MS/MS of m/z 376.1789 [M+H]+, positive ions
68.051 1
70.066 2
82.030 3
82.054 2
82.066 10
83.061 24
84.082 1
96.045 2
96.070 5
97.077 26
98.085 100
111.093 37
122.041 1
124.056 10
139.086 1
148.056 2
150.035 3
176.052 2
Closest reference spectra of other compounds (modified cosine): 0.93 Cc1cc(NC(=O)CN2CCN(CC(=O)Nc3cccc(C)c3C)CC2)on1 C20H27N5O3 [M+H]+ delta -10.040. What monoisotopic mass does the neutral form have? 375.1707. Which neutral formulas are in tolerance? C17H29NO6S (+0.2 ppm), C18H22FN5O3 (+2.5 ppm), C23H22FN3O (-8.2 ppm); 69 CHNOPSFCl formulas within 10 ppm. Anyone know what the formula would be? C18H22FN5O3. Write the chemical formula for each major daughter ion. 111.093 C6H11N2+, 98.085 C5H10N2+, 97.077 C5H9N2+. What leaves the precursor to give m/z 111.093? C12H12FN3O3. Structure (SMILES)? Cc1cc(NC(=O)CN2CCN(CC(=O)Nc3ccc(F)cc3)CC2)on1. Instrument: Bruker timsTOF Pro 2. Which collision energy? 60 eV. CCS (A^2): 198.2.
